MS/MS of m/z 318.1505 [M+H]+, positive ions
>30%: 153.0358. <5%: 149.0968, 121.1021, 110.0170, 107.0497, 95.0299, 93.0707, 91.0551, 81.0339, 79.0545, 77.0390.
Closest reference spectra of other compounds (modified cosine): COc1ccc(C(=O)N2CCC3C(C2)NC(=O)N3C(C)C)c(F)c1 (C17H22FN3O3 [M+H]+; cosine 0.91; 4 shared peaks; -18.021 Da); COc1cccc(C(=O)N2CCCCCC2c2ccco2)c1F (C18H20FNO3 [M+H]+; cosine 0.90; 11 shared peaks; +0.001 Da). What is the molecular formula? C18H20FNO3. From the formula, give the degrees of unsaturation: 9. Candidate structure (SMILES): COc1ccc(C(=O)N2CCCCCC2c2ccco2)c(F)c1. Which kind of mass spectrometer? Bruker timsTOF Pro 2. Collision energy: 40 eV. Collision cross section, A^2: 169.3.
